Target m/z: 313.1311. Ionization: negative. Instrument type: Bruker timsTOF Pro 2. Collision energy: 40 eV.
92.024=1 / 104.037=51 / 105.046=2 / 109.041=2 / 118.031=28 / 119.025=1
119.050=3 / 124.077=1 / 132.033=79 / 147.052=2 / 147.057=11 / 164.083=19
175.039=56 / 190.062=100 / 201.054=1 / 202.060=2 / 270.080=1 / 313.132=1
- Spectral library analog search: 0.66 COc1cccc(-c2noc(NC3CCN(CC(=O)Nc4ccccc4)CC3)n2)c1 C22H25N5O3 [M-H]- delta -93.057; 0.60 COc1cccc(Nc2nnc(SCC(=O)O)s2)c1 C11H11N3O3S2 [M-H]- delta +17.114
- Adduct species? [M-H]-
- Possible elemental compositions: C16H18N4O3 (+1.5 ppm), C15H23ClN2O3 (-4.3 ppm), C11H24F2N4S2 (-8.5 ppm); 40 CHNOPSFCl formulas within 10 ppm
- What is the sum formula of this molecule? C16H18N4O3
- Structure, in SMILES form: COc1cccc(-c2noc(NC3CC(=O)N(C4CC4)C3)n2)c1
- Record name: 1-cyclopropyl-4-{[3-(3-methoxyphenyl)-1,2,4-oxadiazol-5-yl]amino}pyrrolidin-2-one
